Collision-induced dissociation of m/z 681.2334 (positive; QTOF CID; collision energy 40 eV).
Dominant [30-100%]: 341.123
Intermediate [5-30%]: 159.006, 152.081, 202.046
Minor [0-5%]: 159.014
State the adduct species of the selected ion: [2M+H]+. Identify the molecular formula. C15H15F3N4O2. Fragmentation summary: 152.081 C7H10N3O+. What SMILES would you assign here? CN(CC1OCCC1c1ncn[nH]1)C(=O)c1ccc(F)c(F)c1F.
